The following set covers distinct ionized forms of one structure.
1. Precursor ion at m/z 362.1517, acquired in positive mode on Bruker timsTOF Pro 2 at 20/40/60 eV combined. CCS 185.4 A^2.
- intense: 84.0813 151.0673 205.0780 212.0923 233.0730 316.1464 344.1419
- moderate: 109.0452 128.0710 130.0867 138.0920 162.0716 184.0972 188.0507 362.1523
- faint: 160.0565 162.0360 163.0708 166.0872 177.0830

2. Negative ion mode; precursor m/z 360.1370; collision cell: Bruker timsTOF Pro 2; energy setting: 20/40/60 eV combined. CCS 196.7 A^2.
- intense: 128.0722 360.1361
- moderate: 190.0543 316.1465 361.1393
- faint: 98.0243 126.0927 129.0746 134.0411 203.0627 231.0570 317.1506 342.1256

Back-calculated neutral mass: 361.1444 from 362.1517 as [M+H]+, 361.1443 from 360.1370 as [M-H]-.
What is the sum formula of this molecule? C18H20FN3O4
Main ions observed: from the [M+H]+ precursor, 316.1464 C17H19FN3O2+; 233.0730 C12H10FN2O2+; 205.0780 C11H10FN2O+; 151.0673 C8H8FN2+; 84.0813 C5H10N+
Give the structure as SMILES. n1oc(CCC(=O)N2CCCCC2C(=O)O)nc1-c1ccc(C)c(F)c1
